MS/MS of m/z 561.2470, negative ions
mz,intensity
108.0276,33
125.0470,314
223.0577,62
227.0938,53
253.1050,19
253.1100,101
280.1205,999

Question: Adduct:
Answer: [2M-H]-
Question: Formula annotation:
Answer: C15H15N5O
Question: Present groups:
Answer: amide; nitrile; benzene ring; pyrrolidine
Question: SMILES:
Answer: N#CC1CN(C(=O)Cc2nc[nH]n2)CC1c1ccccc1
Question: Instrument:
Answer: Bruker timsTOF Pro 2
Question: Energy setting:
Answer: 20/40/60 eV combined
Question: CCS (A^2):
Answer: 283.5
